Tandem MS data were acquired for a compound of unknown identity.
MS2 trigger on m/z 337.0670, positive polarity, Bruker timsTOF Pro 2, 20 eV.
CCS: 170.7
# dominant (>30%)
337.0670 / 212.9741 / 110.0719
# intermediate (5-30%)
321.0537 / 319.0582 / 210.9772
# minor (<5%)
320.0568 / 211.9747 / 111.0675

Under [M+H]+, neutral M equals 337.0670 - 1.0073 = 336.0597 Da.
Elemental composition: C14H17BrN4O, +3.4 ppm, RDBE 8.
Observed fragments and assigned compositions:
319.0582 C14H16BrN4+, loss of water (H2O)
210.9772 C9H8BrO+, loss of C5H10N4
110.0719 C5H8N3+, loss of C9H10BrNO
Substructures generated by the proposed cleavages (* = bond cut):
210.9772 *C(=O)c1cc(C)cc(C)c1Br
110.0719 *CCc1nncn1C
What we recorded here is 2-bromo-3,5-dimethyl-N-[2-(4-methyl-4H-1,2,4-triazol-3-yl)ethyl]benzamide, with formula C14H17BrN4O and SMILES Cc1cc(C)c(Br)c(C(=O)NCCc2nncn2C)c1.
Isomeric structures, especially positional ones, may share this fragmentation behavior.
